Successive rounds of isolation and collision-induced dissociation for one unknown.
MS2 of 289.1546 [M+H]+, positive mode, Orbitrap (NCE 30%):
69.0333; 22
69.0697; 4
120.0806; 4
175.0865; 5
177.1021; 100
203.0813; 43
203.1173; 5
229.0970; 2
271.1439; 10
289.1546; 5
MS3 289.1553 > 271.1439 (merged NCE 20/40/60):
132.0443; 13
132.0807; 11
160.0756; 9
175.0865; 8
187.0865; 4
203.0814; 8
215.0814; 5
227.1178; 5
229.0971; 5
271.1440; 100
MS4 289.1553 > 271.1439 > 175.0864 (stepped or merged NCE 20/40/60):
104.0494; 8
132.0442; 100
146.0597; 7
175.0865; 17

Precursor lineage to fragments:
C16H21N2O3+ -(H2O)-> C16H19N2O2+ -(C6H8O)-> C10H11N2O+
FORMULA: C16H20N2O3
SMILES: CC1OCCC1C(=O)Nc1ccc2c(c1)C(=O)N(C)CC2
